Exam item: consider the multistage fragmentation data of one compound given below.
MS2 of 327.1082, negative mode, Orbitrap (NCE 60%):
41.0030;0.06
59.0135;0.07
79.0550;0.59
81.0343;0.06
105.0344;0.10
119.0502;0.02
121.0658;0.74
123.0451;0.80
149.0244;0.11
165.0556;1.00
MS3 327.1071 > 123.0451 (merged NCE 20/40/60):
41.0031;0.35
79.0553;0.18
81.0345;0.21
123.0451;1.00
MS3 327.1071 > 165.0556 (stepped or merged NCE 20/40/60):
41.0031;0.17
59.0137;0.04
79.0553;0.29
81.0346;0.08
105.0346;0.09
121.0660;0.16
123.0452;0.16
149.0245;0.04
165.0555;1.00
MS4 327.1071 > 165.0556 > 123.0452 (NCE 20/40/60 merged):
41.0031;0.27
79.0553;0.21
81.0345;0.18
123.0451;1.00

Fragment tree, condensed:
C15H19O8- -(C8H12O6)-> C7H7O2-
C15H19O8- -(C6H10O5)-> C9H9O3- -(C2H2O)-> C7H7O2-
ADDUCT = [M-H]-
FORMULA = C15H20O8
CLASS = Carbohydrates and carbohydrate conjugates
SMILES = CC(=O)c1c(C)cc(OC2OC(CO)C(O)C(O)C2O)cc1O
